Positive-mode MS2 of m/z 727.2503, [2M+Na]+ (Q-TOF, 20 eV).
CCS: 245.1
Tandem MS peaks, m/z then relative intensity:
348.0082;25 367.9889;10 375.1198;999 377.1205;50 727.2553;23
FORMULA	C16H21ClN4O3
